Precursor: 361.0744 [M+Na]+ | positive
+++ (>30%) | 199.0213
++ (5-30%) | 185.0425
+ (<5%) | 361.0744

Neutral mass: 338.0849
Candidate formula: C12H18O11
Which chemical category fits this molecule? Fatty Acyls / Fatty acyl glycosides
From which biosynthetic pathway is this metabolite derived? Carbohydrates > Saccharides > Monosaccharides
Which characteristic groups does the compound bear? lactone, alcohol, glycoside
What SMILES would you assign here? O=C1OC(C(O)CO)C(O)=C1OC1OC(CO)C(O)C(O)C1O
Name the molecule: ascorbyl glucoside
Instrument: Orbitrap ID-X
CE: NCE 30
